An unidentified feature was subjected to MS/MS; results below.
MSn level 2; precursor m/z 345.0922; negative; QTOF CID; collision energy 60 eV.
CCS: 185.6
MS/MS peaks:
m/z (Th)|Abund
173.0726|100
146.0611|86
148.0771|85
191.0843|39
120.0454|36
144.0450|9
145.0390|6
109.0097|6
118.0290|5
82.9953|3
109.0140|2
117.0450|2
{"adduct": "[M-H]-", "neutral_mass": "346.0987", "fragments": "173.0726 C10H9N2O-, 148.0771 C9H10NO-, 146.0611 C9H8NO-, 145.0390 C8H5N2O-, 144.0450 C9H6NO-, 120.0454 C7H6NO-, 118.0290 C7H4NO-", "formula": "C17H18N2O4S", "smiles": "O=C(O)CC(NC(=O)c1cc2c([nH]c1=O)CCCC2)c1cccs1"}
